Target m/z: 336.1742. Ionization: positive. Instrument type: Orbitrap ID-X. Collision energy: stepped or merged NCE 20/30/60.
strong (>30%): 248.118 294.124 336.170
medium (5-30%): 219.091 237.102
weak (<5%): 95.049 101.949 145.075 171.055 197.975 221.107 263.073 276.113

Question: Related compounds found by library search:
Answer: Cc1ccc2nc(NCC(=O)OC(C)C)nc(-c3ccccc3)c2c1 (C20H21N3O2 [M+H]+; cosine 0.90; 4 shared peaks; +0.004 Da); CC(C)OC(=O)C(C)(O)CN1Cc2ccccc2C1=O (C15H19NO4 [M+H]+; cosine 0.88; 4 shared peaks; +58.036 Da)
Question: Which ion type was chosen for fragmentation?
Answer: [M+H]+
Question: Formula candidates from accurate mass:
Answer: C15H19F2N7 (-0.2 ppm), C17H25N3O2S (+0.5 ppm), C14H26FN3O3S (-2.9 ppm); 17 CHNOPSFCl formulas within 5 ppm
Question: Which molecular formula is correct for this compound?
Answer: C17H25N3O2S
Question: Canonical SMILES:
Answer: Cn1cccc(C(=O)N2CCCN(C3CCSCC3)CC2)c1=O
